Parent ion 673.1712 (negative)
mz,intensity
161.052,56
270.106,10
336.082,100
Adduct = [2M-H]-
Formula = C15H16FN3O3S
Fragments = 336.082 C15H15FN3O3S-; 161.052 C9H6FN2-
Smiles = O=S1(=O)CCC(CNC(=O)c2c[nH]nc2-c2ccc(F)cc2)C1
Instrument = Bruker timsTOF Pro 2
Collision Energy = 60 eV
Ccs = 268.2
